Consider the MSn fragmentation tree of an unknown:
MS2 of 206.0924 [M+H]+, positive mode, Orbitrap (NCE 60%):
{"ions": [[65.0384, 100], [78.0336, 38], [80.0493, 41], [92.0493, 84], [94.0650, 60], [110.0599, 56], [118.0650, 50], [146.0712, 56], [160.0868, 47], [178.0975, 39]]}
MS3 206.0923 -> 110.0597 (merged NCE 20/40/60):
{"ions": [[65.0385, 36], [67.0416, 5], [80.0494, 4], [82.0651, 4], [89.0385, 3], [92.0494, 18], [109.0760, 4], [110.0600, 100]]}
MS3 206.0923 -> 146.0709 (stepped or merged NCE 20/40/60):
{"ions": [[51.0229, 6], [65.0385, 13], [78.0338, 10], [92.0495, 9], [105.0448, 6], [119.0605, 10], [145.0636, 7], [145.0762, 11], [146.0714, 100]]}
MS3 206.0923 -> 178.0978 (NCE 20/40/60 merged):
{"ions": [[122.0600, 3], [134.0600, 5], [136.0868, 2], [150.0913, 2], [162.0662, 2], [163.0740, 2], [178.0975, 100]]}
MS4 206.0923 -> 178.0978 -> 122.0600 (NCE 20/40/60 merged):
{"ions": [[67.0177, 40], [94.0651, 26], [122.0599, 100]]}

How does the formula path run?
C10H12N3O2+ -(C2H4O2)-> C8H8N3+
C10H12N3O2+ -(CO)-> C9H12N3O+ -(C2H4N2)-> C7H8NO+
Assigned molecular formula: C10H11N3O2
Can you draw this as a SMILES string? Cn1nc(C)c2c(C(=O)O)cc(C)nc21
